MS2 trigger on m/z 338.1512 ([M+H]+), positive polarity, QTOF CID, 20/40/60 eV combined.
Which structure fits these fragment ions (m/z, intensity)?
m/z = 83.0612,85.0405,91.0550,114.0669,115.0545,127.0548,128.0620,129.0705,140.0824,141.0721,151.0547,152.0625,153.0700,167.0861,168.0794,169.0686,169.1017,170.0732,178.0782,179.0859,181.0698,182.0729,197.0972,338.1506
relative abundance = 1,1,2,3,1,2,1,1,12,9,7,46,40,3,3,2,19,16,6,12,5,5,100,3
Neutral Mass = 337.1426
Precursor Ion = C19H20N3O3+
Formula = C19H19N3O3
Groups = amide; benzene ring
Smiles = Cc1noc(CNC(=O)C(C)Oc2ccc(-c3ccccc3)cc2)n1
